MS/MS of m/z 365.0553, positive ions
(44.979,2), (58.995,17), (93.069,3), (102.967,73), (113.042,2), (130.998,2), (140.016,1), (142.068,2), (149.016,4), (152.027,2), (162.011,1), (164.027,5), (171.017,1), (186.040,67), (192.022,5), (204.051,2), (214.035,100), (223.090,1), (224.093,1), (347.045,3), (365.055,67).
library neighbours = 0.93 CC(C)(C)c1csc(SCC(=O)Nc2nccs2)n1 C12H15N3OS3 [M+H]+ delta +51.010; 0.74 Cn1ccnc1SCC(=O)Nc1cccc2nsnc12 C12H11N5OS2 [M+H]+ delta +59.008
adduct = [M+H]+
formula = C15H16N4OS3
groups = amide; thioether; benzene ring; thiazole
smiles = CC(C)(C)c1csc(SCC(=O)Nc2cccc3nsnc23)n1
instrument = Orbitrap ID-X
collision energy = stepped or merged NCE 20/30/60
